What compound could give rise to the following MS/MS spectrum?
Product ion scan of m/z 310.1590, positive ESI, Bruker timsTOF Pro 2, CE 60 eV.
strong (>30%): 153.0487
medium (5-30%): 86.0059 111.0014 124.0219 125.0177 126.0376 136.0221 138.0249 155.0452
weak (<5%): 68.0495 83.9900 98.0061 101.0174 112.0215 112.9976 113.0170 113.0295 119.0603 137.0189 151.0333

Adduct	[M+H]+
Neutral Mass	309.1511
Fragments	153.0487 C7H9N2S+; 138.0249 C6H6N2S+; 111.0014 C4H3N2S+
Formula	C15H23N3O2S
Rdbe	6
Smiles	CCN(CC1CCOC1)C(=O)C1CCCN1c1nccs1
